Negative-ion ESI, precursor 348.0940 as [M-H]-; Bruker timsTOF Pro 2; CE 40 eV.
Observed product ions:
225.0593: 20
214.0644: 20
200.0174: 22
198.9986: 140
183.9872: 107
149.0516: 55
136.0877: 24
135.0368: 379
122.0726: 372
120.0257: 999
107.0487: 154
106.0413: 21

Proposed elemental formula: C15H16FN5O2S. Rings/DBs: 10. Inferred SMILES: CN1CCN(S(=O)(=O)c2ccc(F)cc2C#N)CC1c1ncc[nH]1. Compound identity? 5-fluoro-2-{[3-(1H-imidazol-2-yl)-4-methylpiperazin-1-yl]sulfonyl}benzonitrile.
